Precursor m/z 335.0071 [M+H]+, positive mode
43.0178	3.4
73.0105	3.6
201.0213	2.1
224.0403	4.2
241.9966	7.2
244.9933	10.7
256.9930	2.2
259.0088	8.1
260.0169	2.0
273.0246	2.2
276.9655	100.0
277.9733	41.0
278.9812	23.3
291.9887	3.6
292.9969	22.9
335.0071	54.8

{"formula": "C15H11ClN2OS2", "precursor_ion": "C15H12ClN2OS2+", "smiles": "CC(=O)CSc1ncnc2scc(-c3ccc(Cl)cc3)c12", "instrument": "Orbitrap ID-X", "collision_energy": "NCE 45%"}
